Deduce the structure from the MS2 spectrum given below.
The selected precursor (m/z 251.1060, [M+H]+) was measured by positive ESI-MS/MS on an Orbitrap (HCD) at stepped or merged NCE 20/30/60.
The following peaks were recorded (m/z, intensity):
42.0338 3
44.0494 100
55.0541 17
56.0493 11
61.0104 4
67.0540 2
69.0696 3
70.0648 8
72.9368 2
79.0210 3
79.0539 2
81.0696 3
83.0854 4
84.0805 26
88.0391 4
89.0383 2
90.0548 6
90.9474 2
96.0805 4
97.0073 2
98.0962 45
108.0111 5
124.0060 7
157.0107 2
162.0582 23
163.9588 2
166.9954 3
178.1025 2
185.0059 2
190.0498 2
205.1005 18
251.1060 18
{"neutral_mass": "250.0987", "precursor_ion": "C9H19N2O4S+", "fragments": "98.0962 C6H12N+, 84.0805 C5H10N+, 44.0494 C2H6N+", "diagnostic_ions": "84.0805 = tetrahydropyridinium (piperidine type)", "formula": "C9H18N2O4S", "rdbe": "2", "groups": "carboxylic acid; sulfonamide; piperidine", "smiles": "CC1CCCCN1S(=O)(=O)N(C)CC(=O)O"}
